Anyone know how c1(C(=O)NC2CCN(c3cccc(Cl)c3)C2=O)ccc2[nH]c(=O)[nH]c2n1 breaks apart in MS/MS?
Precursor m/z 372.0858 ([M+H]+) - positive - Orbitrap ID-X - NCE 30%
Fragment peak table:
strong:
194.0367 [C10H9ClNO+] 180.0403
medium:
162.0298 [C7H4N3O2+] 152.0453
weak:
354.0748 [C17H13ClN5O2+] 166.0418 [C9H9ClN+] 161.0457 [C7H5N4O+] 140.0261 [C7H7ClN+]
